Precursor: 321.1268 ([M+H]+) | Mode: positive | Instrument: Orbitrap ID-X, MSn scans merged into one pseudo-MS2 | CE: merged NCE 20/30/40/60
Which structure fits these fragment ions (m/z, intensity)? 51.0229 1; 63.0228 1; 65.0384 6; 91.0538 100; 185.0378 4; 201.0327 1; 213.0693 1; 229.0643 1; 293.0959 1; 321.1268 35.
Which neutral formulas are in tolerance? C16H20N2O3S (+0.2 ppm), C24H16O (-1.8 ppm), C11H23F3N2OS2 (-2.7 ppm), C17H13FN6 (+3.0 ppm); 29 CHNOPSFCl formulas within 5 ppm
What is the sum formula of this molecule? C16H20N2O3S
Structure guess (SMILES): CCOC(=O)c1sc(NCCOCc2ccccc2)nc1C
